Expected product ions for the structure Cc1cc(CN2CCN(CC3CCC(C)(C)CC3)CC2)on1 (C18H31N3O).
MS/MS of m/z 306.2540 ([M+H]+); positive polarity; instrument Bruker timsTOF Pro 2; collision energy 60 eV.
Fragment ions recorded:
strong (>30%): 99.092 [C5H11N2+] 96.045 [C5H6NO+]
medium (5-30%): 97.077 [C5H9N2+] 85.076 [C4H9N2+] 84.068 [C4H8N2+] 83.086 [C6H11+] 83.060 [C4H7N2+] 70.065 [C4H8N+]
weak (<5%): 168.175 [C11H22N+] 139.088 [C7H11N2O+] 123.117 [C9H15+] 98.084 [C5H10N2+] 82.065 [C5H8N+] 81.071 [C6H9+]
Collision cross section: 185.1
